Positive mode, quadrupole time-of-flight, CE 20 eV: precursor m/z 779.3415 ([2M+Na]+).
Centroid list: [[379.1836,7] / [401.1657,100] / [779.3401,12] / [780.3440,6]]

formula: C20H24F2N2O3
precursor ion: C40H48F4N4NaO6+
